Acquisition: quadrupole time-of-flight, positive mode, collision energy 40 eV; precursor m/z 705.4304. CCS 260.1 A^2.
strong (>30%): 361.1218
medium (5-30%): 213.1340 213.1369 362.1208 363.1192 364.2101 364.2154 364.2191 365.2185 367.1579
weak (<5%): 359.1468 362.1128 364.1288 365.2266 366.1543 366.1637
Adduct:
[2M+Na]+
Neutral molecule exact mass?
341.2216
Formula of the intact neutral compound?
C19H27N5O
Rings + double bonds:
9
Suggested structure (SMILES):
CC(C)n1cc(NC(=O)N(C)C2CCCN(c3ccccc3)C2)cn1
